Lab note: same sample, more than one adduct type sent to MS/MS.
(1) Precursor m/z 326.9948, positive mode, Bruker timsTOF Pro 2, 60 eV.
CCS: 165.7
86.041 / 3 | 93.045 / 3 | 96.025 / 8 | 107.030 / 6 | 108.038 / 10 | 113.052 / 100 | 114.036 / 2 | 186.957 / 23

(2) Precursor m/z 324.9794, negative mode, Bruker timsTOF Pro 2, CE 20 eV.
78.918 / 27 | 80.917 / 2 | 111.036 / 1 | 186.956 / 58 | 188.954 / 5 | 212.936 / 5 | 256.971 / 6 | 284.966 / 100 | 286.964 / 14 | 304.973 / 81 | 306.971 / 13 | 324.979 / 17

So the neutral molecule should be 325.9875 from 326.9948 as [M+H]+, 325.9867 from 324.9794 as [M-H]-.
FORMULA	C13H9BrF2N2O
FRAGMENTS	from the [M+H]+ precursor, 96.025 C5H3FN+; 93.045 C5H5N2+
SMILES	O=C(Cc1cc(Br)ccc1F)Nc1ccncc1F
